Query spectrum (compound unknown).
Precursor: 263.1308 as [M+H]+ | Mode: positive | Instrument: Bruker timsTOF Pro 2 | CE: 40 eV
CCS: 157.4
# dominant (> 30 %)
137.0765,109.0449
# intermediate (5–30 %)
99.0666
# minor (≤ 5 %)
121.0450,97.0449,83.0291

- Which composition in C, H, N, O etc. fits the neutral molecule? C13H15FN4O
- Which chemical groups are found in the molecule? amide, benzene ring, aryl fluoride
- What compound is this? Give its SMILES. Cn1cnnc1NC(=O)C(C)(C)c1ccc(F)cc1
